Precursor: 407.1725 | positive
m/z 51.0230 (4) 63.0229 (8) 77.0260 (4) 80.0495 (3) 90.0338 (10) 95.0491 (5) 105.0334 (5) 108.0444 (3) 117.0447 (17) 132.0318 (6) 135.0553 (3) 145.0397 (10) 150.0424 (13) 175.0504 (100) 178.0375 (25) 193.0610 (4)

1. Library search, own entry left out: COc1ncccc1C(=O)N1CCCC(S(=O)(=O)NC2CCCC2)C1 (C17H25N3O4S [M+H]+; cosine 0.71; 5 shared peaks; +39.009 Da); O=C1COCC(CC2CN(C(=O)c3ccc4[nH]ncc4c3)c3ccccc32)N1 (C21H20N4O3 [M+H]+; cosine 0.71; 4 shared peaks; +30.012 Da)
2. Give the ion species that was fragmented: [M+H]+
3. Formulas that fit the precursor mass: C15H27F4N2O4P (+1.9 ppm), C13H29Cl2FN6O3 (-2.5 ppm), C22H22N4O4 (+2.8 ppm), C21H33Cl2FS (-2.9 ppm), C20H24F2N4OS (+3.3 ppm); 68 CHNOPSFCl formulas within 5 ppm
4. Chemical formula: C22H22N4O4
5. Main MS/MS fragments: 175.0504 C9H7N2O2+, 145.0397 C8H5N2O+, 117.0447 C7H5N2+
6. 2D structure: COc1ccnc2[nH]cc(C(=O)C(=O)N3CCN(C(=O)c4ccccc4)CC3C)c12
7. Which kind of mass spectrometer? Orbitrap ID-X, MSn scans merged into one pseudo-MS2
8. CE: stepped or merged NCE 20/30/40/60
